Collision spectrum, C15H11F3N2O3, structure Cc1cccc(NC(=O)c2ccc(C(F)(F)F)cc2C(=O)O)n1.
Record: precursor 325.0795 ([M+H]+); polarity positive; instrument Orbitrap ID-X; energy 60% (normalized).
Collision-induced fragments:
++ (5-30%) at m/z 161.0209,170.0215,189.0160,307.0701.
+++ (above 30% of base peak) at m/z 65.0384,92.0493,109.0759,110.0599,198.0165,217.0113.
